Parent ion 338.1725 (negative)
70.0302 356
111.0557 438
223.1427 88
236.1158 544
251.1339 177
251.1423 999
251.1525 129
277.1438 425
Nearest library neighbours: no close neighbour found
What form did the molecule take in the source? [M+HCOO]-
Suggest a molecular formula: C15H23N3O3
Annotate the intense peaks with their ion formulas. 251.1423 C13H19N2O3-; 111.0557 C5H7N2O-; 70.0302 C3H4NO-
Name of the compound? 3-(3,5-dimethyl-1,2-oxazol-4-yl)-1-{6-oxaspiro[4.5]decan-9-yl}urea
Propose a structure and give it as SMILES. Cc1noc(C)c1NC(=O)NC1CCOC2(CCCC2)C1
Which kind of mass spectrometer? Bruker timsTOF Pro 2
Collision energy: 40 eV
CCS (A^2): 185.3
